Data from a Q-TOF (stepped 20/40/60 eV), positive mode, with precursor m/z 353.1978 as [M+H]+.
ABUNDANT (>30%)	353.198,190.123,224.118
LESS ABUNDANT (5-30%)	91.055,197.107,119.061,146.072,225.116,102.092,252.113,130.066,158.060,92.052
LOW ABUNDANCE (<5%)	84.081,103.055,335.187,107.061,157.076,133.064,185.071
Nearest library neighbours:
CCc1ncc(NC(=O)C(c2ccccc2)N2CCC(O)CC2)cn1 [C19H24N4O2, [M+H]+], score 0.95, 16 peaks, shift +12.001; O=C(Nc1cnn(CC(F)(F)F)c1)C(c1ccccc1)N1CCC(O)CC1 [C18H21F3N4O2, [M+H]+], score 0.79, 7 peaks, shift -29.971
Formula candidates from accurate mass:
C20H24N4O2 (+1.7 ppm), C13H21FN10O (+6.1 ppm), C17H30F2O3S (+6.1 ppm); 42 CHNOPSFCl formulas within 10 ppm
Write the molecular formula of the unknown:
C20H24N4O2
Output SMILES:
O=C(Nc1cnc(C2CC2)nc1)C(c1ccccc1)N1CCC(O)CC1
